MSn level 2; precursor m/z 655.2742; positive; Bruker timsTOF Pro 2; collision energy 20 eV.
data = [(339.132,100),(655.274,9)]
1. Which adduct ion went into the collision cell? [2M+Na]+
2. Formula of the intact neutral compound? C17H20N2O4
3. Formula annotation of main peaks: 339.132 C17H20N2NaO4+
4. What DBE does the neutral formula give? 9
